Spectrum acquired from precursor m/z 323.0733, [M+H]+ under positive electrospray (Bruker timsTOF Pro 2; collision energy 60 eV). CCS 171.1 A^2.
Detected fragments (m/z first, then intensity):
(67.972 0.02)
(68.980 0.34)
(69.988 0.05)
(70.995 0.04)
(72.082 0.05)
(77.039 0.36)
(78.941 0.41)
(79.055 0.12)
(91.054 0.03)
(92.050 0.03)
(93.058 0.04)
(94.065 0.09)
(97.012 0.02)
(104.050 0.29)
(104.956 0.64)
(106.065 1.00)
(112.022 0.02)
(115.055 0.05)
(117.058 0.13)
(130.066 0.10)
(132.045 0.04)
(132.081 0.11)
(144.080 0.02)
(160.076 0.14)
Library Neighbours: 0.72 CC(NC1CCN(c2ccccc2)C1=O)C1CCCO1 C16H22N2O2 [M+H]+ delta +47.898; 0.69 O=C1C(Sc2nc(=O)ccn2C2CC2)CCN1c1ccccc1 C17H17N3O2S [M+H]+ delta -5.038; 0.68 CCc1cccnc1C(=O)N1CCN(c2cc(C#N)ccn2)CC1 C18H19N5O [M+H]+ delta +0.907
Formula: C14H15ClN4OS
Fragments: 106.065 C7H8N+, 104.050 C7H6N+, 77.039 C6H5+
Smiles: Clc1snnc1CN(C)C1CCN(c2ccccc2)C1=O
